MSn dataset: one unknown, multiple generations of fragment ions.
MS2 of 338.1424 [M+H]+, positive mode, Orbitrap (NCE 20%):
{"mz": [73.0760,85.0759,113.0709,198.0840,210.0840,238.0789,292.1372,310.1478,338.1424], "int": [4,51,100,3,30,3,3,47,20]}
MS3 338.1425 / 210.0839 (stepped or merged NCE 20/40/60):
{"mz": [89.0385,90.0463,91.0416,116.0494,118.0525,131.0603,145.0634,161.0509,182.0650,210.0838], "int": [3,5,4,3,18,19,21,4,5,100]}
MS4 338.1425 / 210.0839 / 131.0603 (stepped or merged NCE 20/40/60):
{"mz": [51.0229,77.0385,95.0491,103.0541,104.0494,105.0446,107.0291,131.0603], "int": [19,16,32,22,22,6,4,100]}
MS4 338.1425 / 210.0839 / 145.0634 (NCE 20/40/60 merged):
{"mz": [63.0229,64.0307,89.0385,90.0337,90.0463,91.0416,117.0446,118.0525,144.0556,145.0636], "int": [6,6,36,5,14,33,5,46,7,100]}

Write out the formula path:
C15H18F2N5O2+, minus C5H8N2O2 gives C10H10F2N3+, minus C2H3F2N gives C8H7N2+
C15H18F2N5O2+, minus C5H8N2O2 gives C10H10F2N3+, minus C2H3F2 gives C8H7N3+
Formula	C15H17F2N5O2
Smiles	O=C1CN(CC(=O)Nc2nn(CC(F)F)c3ccccc23)CCN1
